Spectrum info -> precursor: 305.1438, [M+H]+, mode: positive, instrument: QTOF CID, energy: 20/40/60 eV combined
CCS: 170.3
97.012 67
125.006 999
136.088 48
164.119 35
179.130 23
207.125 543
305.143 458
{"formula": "C15H20N4OS", "fragments": "207.125 C10H15N4O+; 125.006 C6H5OS+; 97.012 C5H5S+", "groups": "amide, piperidine, thiophene", "smiles": "CCn1cnnc1C1CCN(C(=O)c2ccc(C)s2)CC1"}
